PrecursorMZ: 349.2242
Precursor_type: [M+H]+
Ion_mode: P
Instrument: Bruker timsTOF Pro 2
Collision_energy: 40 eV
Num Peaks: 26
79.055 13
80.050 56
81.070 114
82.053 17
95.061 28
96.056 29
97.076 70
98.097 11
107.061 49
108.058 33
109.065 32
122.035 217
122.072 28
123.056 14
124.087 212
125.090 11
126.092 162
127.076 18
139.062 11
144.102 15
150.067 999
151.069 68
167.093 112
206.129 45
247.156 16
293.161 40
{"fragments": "150.067 C7H8N3O+, 126.092 C7H12NO+, 124.087 C6H10N3+", "formula": "C18H28N4O3", "rdbe": "7", "groups": "carboxylic acid; urea; pyrazole", "name": "4-({[1-(butan-2-yl)-5-cyclopropyl-1H-pyrazol-4-yl]carbamoyl}amino)cyclohexane-1-carboxylic acid", "smiles": "CCC(C)n1ncc(NC(=O)NC2CCC(C(=O)O)CC2)c1C1CC1"}
